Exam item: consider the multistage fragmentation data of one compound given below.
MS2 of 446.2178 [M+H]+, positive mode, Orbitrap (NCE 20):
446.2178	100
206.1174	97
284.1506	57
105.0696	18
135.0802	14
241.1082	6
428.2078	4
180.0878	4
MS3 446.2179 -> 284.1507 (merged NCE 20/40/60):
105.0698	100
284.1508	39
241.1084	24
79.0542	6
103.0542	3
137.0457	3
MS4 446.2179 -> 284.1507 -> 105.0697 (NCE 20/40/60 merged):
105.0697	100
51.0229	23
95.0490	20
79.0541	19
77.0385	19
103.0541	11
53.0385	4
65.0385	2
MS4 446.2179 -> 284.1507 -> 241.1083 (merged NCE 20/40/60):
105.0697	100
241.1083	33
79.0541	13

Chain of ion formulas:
C25H28N5O3+ -(C10H10O2)-> C15H18N5O+ -(C7H9N5O)-> C8H9+
C25H28N5O3+ -(C10H10O2)-> C15H18N5O+ -(C2H5N)-> C13H13N4O+
- Provide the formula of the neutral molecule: C25H27N5O3
- Inferred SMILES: CCOc1ccc(CC(=O)NCCn2ncc3c(=O)n(Cc4ccccc4C)cnc32)cc1
